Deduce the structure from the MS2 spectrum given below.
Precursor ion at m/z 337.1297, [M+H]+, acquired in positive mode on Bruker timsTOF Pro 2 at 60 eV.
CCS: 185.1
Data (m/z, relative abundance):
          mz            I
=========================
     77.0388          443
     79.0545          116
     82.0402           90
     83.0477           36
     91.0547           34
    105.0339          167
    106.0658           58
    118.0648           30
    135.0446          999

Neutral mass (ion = [M+H]+): 337.1297 - 1.0073 = 336.1224 Da.
Within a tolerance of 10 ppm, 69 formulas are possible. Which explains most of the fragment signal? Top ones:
C18H16N4O3 +0.5 ppm, 100%
C11H16N10OS -1.5 ppm, 100%
C10H20N6O5S +2.5 ppm, 100%
C15H17FN4O4 -2.9 ppm, 100%
C13H17ClN8O +3.1 ppm, 100%
Tied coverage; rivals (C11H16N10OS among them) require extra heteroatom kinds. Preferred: C18H16N4O3, +0.5 ppm, RDBE 13.
Annotated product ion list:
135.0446 C8H7O2+, loss of C10H10N4O; methylenedioxybenzyl or methoxybenzoyl
105.0339 C7H5O+, loss of C11H12N4O2
82.0402 C3H4N3+, loss of C15H13NO3
79.0545 C6H7+, loss of C12H10N4O3
77.0388 C6H5+, loss of C12H12N4O3; phenyl
Fragment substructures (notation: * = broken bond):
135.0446 *Cc1ccc2c(c1)OCO2
82.0402 *Cn1cncn1
79.0545 *c1ccccc1
77.0388 *c1ccccc1
Answer: C18H16N4O3, O=C(Cn1cncn1)N(Cc1ccc2c(c1)OCO2)c1ccccc1
